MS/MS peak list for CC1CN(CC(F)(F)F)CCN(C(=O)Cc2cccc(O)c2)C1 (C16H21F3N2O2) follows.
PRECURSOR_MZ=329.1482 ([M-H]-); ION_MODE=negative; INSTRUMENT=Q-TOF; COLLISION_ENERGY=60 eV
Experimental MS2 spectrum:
**s 30-100%** 106.043 [C7H6O-],107.051 [C7H7O-],133.029 [C8H5O2-]
**m 5-30%** 77.040 [C6H5-],119.050 [C8H7O-],143.049 [C10H7O-]
**w 0-5%** 79.055 [C6H7-],105.034 [C7H5O-],118.029 [C7H4NO-],131.049 [C9H7O-],133.065,142.029 [C9H4NO-],144.045 [C9H6NO-],157.053 [C10H7NO-],188.072 [C11H10NO2-],230.118 [C14H16NO2-]
Ion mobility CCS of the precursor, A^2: 170.3
